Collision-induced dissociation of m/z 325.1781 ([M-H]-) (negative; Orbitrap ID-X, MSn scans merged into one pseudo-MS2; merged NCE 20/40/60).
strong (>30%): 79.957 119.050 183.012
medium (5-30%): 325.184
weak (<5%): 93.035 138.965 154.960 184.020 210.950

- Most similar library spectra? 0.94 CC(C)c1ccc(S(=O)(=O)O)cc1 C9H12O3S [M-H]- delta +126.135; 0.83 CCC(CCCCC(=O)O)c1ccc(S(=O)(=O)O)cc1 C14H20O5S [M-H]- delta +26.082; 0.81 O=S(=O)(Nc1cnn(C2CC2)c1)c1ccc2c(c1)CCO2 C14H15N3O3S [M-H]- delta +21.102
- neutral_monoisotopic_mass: 326.1855
- Which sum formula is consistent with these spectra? C17H22N6O
- Identify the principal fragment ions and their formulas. 119.050 C8H7O-
- Structural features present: tertiary amine, piperidine, furan
- Deduced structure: Cc1nnc2ccc(NCC(c3ccco3)N3CCCCC3)nn12
